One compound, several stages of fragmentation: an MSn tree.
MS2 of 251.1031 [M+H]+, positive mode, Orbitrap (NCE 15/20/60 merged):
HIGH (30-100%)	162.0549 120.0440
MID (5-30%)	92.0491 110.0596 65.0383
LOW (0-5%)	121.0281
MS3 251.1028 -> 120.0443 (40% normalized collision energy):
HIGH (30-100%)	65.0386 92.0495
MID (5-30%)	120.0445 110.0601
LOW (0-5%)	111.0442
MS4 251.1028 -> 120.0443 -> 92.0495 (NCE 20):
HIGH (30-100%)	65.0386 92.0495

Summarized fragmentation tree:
C12H15N2O4+ -(C5H9NO3)-> C7H6NO+ -(CO)-> C6H6N+
{"formula": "C12H14N2O4", "smiles": "CC(=O)Nc1ccc(C(=O)N(C)CC(=O)O)cc1"}
